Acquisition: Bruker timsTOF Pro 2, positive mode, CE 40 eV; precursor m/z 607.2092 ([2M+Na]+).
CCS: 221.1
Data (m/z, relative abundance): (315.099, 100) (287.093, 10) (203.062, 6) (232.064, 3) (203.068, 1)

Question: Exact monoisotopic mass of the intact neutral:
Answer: 292.1106
Question: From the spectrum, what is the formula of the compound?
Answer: C12H16N6OS
Question: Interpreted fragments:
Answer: 315.099 C12H16N6NaOS+; 203.062 C9H12N2NaS+
Question: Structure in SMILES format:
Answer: C1CCC(c2nc(C)cs2)N(C(=O)Cn2cnnn2)C1
